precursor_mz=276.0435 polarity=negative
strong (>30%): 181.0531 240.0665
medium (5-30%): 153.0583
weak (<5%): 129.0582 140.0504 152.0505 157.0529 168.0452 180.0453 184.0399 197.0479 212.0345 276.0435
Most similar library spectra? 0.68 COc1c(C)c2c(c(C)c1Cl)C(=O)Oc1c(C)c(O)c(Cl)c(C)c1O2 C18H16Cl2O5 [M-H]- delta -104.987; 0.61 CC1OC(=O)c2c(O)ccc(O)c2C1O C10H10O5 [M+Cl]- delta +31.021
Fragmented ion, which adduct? [M+Cl]-
Formula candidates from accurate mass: C14H11NO3 (+0.9 ppm), C12H13F2NS (+1.7 ppm), C9H14F3NOS (-3.0 ppm), C11H12FNO4 (-3.9 ppm); 10 CHNOPSFCl formulas within 5 ppm
Predicted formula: C14H11NO3
Main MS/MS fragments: 240.0665 C14H10NO3-; 181.0531 C12H7NO-; 153.0583 C11H7N-
Structural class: Organoheterocyclic compounds / Indoles and derivatives
Natural-product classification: Alkaloids / Tryptophan alkaloids
Which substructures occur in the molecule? ester, phenol, methoxy, benzene ring, indole
What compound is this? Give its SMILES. COC(=O)c1cc(O)c2[nH]c3ccccc3c2c1
Name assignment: Clausine E
In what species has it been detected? Clausena excavata, Clausena anisata and 2 more
Instrument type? Orbitrap ID-X, MSn scans merged into one pseudo-MS2
Energy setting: merged NCE 15/20/40/60
